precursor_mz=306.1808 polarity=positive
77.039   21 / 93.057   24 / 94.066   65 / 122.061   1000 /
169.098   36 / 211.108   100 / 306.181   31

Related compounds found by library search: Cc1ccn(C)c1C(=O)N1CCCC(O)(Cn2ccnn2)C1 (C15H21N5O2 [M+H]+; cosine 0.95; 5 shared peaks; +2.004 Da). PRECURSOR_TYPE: [M+H]+. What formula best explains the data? C16H23N3O3. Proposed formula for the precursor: C16H24N3O3+. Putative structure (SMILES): CC(=O)N1CCOC2CCN(C(=O)c3c(C)ccn3C)CC21. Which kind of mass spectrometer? Bruker timsTOF Pro 2. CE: 20/40/60 eV combined. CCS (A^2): 166.8.
